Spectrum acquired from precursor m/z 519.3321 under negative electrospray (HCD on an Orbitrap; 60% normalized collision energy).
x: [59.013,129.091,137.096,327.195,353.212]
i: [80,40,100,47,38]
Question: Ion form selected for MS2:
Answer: [M-H]-
Question: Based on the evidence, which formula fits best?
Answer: C30H48O7
Question: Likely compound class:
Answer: Lipids and lipid-like molecules > Steroids and steroid derivatives
Question: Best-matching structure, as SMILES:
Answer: CC(C)(O)CCC(=O)C(C)(O)C1C(O)CC2(C)C3CC=C4C(CC(O)C(O)C4(C)C)C3(C)C(=O)CC12C
Question: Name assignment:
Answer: Cucurbitacin IIb
